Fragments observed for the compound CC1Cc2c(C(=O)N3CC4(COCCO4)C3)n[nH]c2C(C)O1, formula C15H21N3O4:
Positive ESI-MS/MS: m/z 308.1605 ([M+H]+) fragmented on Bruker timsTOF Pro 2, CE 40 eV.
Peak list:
30-100%: 135.0560, 179.0824 | 5-30%: 130.0872
